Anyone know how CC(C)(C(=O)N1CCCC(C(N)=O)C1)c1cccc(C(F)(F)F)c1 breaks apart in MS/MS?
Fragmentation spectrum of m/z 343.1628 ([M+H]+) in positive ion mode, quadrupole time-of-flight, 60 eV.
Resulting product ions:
84.0815 61 C5H10N+
109.0455 79
159.0422 999
187.0737 67 C10H10F3+
